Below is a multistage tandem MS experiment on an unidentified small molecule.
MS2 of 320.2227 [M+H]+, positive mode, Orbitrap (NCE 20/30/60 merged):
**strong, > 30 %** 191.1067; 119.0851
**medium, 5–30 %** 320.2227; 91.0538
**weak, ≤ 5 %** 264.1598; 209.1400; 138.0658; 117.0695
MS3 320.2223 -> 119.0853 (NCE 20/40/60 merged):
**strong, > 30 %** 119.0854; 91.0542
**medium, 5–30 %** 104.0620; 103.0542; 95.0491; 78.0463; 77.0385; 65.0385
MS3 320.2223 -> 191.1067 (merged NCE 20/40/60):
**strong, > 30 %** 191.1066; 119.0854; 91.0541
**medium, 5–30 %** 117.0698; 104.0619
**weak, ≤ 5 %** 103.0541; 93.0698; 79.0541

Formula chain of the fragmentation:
C19H30NO3+ -(C10H19NO3)-> C9H11+
C19H30NO3+ -(C7H15NO)-> C12H15O2+
formula: C19H29NO3
smiles: Cc1cc(C2OCCO2)c(C)cc1CNC1CCOC(C)(C)C1
